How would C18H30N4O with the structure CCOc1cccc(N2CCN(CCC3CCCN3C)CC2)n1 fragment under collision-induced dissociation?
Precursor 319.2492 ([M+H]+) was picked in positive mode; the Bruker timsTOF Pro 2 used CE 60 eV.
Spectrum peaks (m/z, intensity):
84.081 100 C5H10N+
137.071 65 C7H9N2O+
112.112 55 C7H14N+
163.087 51 C9H11N2O+
94.029 23 C5H4NO+
82.065 20 C5H8N+
135.055 11 C7H7N2O+
70.065 7 C4H8N+
111.055 6
119.061 6 C7H7N2+
93.045 6 C5H5N2+
176.083 6 C9H10N3O+
121.077 5 C7H9N2+
149.071 5 C8H9N2O+
190.098 4 C10H12N3O+
CCS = 179.8
